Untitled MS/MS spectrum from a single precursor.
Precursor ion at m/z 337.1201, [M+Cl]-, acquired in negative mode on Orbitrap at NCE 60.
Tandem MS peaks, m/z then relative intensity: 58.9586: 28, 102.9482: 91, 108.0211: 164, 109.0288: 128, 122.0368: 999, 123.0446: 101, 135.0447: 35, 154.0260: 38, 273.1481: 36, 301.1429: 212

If [M+Cl]- is correct, the neutral compound is 337.1201 - 34.9694 = 302.1507 Da.
Mass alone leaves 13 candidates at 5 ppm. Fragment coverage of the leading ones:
C12H23N4O3P -0.3 ppm, 94%
C13H23ClN4O2 -0.8 ppm, 92%
C18H22O4 -3.7 ppm, 94%
Tied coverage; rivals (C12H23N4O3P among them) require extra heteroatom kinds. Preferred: C18H22O4, -3.7 ppm, RDBE 8.
Consistent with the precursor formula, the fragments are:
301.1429 C18H21O4-, loss of hydrogen chloride (ClH)
273.1481 C17H21O3-, loss of CHClO
135.0447 C8H7O2-, loss of C10H15ClO2
123.0446 C7H7O2-, loss of C11H15ClO2
122.0368 C7H6O2-, loss of C11H16ClO2
109.0288 C6H5O2-, loss of C12H17ClO2
108.0211 C6H4O2-, loss of C12H18ClO2
What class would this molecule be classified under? Lignans, neolignans and related compounds / Dibenzylbutane lignans
Result: Masoprocol | C18H22O4 | CC(Cc1ccc(O)c(O)c1)C(C)Cc1ccc(O)c(O)c1
